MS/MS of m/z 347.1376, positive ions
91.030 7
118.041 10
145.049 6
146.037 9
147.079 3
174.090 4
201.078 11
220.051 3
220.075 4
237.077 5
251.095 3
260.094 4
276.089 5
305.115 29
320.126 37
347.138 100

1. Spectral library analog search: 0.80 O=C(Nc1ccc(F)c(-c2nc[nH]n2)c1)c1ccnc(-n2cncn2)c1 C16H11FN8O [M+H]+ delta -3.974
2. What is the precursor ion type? [M+H]+
3. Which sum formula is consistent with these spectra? C17H14N8O
4. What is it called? N-[3-(5-methyl-1H-1,2,4-triazol-3-yl)phenyl]-2-(1H-1,2,4-triazol-1-yl)pyridine-4-carboxamide
5. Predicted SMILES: c1ncn(-c2cc(C(=O)Nc3cccc(-c4n[nH]c(C)n4)c3)ccn2)n1
6. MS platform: Bruker timsTOF Pro 2
7. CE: 20/40/60 eV combined
